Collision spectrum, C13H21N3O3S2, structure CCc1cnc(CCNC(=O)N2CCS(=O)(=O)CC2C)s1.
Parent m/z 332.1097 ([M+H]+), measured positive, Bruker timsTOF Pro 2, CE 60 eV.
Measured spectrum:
70.9958: 2 C3H3S+; 85.0114: 10 C4H5S+; 87.0271: 27 C4H7S+; 112.0220: 21 C5H6NS+; 125.0299: 48 C6H7NS+; 127.0455: 22 C6H9NS+; 140.0534: 100 C7H10NS+; 183.0593: 8 C8H11N2OS+
